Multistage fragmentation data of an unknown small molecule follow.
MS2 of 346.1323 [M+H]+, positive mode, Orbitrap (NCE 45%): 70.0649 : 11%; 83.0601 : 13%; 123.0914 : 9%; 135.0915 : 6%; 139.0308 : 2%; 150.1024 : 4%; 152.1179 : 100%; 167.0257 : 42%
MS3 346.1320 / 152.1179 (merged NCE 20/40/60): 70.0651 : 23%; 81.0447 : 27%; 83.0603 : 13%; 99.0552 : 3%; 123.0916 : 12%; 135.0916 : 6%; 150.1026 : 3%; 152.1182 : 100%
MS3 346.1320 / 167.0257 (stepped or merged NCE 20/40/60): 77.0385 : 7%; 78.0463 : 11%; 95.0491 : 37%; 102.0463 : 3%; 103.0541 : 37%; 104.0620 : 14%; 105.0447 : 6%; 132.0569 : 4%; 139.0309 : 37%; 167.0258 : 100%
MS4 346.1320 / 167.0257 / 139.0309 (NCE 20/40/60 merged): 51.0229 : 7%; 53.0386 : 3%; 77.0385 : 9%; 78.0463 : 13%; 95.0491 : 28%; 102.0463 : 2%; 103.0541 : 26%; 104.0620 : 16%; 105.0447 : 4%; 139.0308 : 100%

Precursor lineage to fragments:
C18H21ClN3O2+, minus C10H7ClO2 gives C8H14N3+
C18H21ClN3O2+, minus C9H13N3O gives C9H8ClO+, minus CO gives C8H8Cl+
FORMULA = C18H20ClN3O2
SMILES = O=C(Cc1cc(Cl)cc2c1OCC2)N1CCCC(c2ccn[nH]2)C1
